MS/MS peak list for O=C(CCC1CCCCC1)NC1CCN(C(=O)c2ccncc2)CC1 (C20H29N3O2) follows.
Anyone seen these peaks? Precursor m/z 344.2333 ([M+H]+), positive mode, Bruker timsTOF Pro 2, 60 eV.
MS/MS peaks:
strong (>30%): 78.035 79.042 80.050 106.030 135.057
medium (5-30%): 82.066 107.037 189.104
CCS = 197.6
